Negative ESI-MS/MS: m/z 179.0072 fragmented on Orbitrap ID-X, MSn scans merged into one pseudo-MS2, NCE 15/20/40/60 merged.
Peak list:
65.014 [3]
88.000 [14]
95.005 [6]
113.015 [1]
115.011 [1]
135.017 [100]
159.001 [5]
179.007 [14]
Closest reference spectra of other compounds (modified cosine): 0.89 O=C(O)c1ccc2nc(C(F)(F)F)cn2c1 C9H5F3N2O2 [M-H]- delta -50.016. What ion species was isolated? [M-H]-. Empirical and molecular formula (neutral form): C5H3F3N2O2. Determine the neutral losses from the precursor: FH (hydrogen fluoride) to 159.001, CO2 (carbon dioxide) to 135.017. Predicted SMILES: O=C(O)c1nc[nH]c1C(F)(F)F.
